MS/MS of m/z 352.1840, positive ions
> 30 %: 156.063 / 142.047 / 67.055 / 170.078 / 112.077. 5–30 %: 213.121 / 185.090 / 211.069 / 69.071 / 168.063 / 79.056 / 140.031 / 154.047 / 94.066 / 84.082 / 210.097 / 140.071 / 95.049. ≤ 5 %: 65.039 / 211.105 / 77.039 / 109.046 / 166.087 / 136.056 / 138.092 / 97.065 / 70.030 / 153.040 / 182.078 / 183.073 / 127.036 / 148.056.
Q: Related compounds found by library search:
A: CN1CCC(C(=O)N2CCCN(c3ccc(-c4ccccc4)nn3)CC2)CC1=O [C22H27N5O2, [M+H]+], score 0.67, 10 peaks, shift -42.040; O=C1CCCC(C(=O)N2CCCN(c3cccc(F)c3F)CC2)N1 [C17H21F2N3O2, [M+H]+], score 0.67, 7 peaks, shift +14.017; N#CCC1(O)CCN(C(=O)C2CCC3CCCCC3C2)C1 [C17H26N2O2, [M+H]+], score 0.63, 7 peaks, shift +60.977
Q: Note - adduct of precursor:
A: [M+H]+
Q: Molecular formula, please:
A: C18H23F2N3O2
Q: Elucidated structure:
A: NC(=O)C1CCC(C(=O)N2CCCN(c3cccc(F)c3F)CC2)C1
Q: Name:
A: rac-(1R,3S)-3-[4-(2,3-difluorophenyl)-1,4-diazepane-1-carbonyl]cyclopentane-1-carboxamide
Q: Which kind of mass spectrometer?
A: Bruker timsTOF Pro 2
Q: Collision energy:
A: 60 eV
Q: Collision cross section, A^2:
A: 178.4
